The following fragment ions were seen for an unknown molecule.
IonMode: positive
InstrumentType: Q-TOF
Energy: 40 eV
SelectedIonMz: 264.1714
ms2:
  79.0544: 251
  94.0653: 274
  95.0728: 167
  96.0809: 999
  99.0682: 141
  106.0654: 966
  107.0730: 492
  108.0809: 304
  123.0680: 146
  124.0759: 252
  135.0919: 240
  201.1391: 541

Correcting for [M+H]+, the parent compound comes out at 264.1714 - 1.0073 = 263.1641 Da.
Candidate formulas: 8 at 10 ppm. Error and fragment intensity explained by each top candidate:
C7H21N9S +0.2 ppm, 52%
C11H22FN3O3 -1.5 ppm, 39%
C14H21N3O2 +2.8 ppm, 100%
C9H22ClN7 +6.1 ppm, 27%
C7H18FN9O +8.7 ppm, 68%
Result: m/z 201.1391 explained (C13H17N2+, C14H21N3O2); not explained (C7H18FN9O).
Of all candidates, C14H21N3O2 explains the product ions best (+2.8 ppm, RDBE 6).
Going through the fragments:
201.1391 C13H17N2+, loss of CH5NO2
108.0809 C7H10N+, loss of C7H12N2O2
107.0730 C7H9N+, loss of C7H13N2O2
106.0654 C7H8N+, loss of C7H14N2O2
96.0809 C6H10N+, loss of C8H12N2O2
Structure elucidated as Cc1cccc(CN2CCCC(O)(CC(N)=O)C2)n1; its formula is C14H21N3O2.
